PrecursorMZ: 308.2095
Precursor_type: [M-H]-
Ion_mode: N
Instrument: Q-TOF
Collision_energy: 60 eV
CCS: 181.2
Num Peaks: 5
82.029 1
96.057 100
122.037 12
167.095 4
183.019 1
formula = C15H27N5O2
groups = amide; alcohol; secondary amine; tertiary amine; pyrrolidine; pyrazole
smiles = Cc1cc(NC(=O)CN(C)C2CNCC2O)n(C(C)(C)C)n1
